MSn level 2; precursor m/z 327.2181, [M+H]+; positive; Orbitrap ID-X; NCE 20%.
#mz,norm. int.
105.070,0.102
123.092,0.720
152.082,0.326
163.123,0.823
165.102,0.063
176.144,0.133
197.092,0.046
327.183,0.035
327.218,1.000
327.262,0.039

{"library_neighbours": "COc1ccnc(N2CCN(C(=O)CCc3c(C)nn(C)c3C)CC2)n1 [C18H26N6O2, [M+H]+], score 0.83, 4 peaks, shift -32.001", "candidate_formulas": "C19H26N4O (+0.5 ppm), C15H31FO6 (+1.1 ppm), C14H26F4N4 (+4.5 ppm), C18H30O5 (+4.6 ppm); 10 CHNOPSFCl formulas within 5 ppm", "formula": "C19H26N4O", "groups": "amide, aniline nitrogen, benzene ring, piperazine, pyrazole", "smiles": "Cc1n[nH]c(C)c1C(C)CC(=O)N1CCN(c2ccccc2)CC1"}
